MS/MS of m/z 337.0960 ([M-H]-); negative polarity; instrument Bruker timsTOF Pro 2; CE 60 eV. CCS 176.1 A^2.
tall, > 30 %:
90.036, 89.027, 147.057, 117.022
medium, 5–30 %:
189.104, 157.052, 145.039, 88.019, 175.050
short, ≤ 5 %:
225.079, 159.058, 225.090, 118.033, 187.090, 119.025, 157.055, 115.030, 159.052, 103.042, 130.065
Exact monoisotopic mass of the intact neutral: 338.1033
What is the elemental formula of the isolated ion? C16H18ClN2O4-
Annotate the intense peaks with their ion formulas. 189.104 C11H13N2O-; 147.057 C8H7N2O-; 145.039 C8H5N2O-; 90.036 C6H4N-; 89.027 C6H3N-
Ion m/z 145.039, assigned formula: C8H5N2O-
For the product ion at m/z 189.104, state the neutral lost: C5H5ClO3
State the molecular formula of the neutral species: C16H19ClN2O4
Sum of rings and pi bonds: 8
Functional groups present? carboxylic acid; amide; benzene ring; aryl chloride
Predicted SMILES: CC(C)N(C)C(=O)c1ccc(Cl)c(NC(=O)C2CC2C(=O)O)c1
